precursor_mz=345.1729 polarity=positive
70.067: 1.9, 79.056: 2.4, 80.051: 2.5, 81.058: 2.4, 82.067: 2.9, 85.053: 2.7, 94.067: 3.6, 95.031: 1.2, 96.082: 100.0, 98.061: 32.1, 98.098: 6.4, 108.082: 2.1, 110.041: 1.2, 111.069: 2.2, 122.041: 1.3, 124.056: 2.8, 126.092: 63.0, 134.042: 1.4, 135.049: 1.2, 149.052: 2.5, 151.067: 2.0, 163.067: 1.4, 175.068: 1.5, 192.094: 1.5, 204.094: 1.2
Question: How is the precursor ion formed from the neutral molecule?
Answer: [M+H]+
Question: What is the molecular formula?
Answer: C18H21FN4O2
Question: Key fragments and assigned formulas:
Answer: 126.092 C7H12NO+, 98.098 C6H12N+, 98.061 C5H8NO+, 96.082 C6H10N+
Question: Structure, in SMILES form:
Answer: Cc1cc(NC(=O)CN2CCOCC23CC3)n(-c2ccc(F)cc2)n1
Question: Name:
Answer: N-[1-(4-fluorophenyl)-3-methyl-1H-pyrazol-5-yl]-2-{7-oxa-4-azaspiro[2.5]octan-4-yl}acetamide
Question: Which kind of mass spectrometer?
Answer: Bruker timsTOF Pro 2
Question: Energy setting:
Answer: 60 eV
Question: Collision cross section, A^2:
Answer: 179.4
